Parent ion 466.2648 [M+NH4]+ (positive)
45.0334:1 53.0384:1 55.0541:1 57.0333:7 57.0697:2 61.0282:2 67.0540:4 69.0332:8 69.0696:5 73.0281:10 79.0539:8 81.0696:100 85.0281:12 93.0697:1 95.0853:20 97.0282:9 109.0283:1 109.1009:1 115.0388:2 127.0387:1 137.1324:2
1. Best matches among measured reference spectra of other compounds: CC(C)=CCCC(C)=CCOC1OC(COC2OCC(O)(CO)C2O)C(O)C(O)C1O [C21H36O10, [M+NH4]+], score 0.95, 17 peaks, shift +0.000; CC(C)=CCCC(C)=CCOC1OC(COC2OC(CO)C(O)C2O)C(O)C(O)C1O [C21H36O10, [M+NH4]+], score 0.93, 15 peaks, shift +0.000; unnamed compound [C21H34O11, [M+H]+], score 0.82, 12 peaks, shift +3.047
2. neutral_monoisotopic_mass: 448.2308
3. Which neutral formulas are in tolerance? C21H36O10 (+0.3 ppm), C21H35F2N2O4P (+1.6 ppm), C24H34FN2O3P (+4.2 ppm); 68 CHNOPSFCl formulas within 5 ppm
4. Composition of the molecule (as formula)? C21H36O10
5. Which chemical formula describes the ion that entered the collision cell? C21H40NO10+
6. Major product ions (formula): 97.0282 C5H5O2+, 95.0853 C7H11+, 85.0281 C4H5O2+, 81.0696 C6H9+, 79.0539 C6H7+, 73.0281 C3H5O2+, 69.0332 C4H5O+, 57.0333 C3H5O+
7. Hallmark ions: 69.0696 = prenyl cation, 57.0697 = butyl cation
8. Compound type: Lipids and lipid-like molecules > Fatty Acyls > Fatty acyl glycosides
9. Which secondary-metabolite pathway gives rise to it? Terpenoids > Monoterpenoids
10. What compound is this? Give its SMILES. C=CC(C)(CCC=C(C)C)OC1OC(COC2OCC(O)C(O)C2O)C(O)C(O)C1O
11. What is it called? (R)-Linalyl beta-vicianoside
12. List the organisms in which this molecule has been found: Vincetoxicum mongolicum
13. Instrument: Orbitrap ID-X
14. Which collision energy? 60% (normalized)
